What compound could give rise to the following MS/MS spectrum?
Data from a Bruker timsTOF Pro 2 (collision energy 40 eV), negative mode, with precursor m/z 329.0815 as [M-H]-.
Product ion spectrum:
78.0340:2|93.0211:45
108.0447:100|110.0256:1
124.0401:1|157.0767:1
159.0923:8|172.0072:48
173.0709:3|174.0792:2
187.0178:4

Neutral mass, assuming [M-H]-: 329.0815 + 1.0073 = 330.0888 Da.
Formula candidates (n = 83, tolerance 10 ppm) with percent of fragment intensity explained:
C11H12F2N6O4 -0.1 ppm, 100%
C13H18N2O6S +0.7 ppm, 100%
C15H15N4O3P +1.8 ppm, 100%
C14H11FN6O3 +3.4 ppm, 100%
C11H16Cl2N8 +3.9 ppm, 100%
The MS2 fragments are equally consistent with C13H18N2O6S and with C11H16Cl2N8; C13H18N2O6S is the formula (+0.7 ppm, RDBE 6).
Fragment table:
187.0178 C6H7N2O3S-, loss of C7H10O3
172.0072 C6H6NO3S-, loss of C7H11NO3
108.0447 C6H6NO-, loss of C7H11NO5S
Fragmentation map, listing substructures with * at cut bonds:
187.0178 *N(*)S(=O)(=O)c1cncc(OC)c1
172.0072 *S(=O)(=O)c1cncc(OC)c1
108.0447 *c1cncc(OC)c1
Match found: C13H18N2O6S / COCC1(C(=O)O)CCCN1S(=O)(=O)c1cncc(OC)c1
